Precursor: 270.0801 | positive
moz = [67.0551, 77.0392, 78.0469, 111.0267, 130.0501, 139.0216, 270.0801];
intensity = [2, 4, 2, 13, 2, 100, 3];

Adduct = [M+H]+
Neutral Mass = 269.0722
Candidate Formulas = C12H15NO4S (+2.4 ppm), C13H11N5S (-2.6 ppm), C14H17Cl2N (-3.6 ppm), C16H7N5 (+10.0 ppm); 22 CHNOPSFCl formulas within 10 ppm
Formula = C12H15NO4S
Fragments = 139.0216 C7H7OS+, 111.0267 C6H7S+
Smiles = Cc1cc(C(=O)N2CCOC(C(=O)O)C2)c(C)s1
Instrument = Bruker timsTOF Pro 2
Collision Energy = 20/40/60 eV combined
Ccs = 156.8
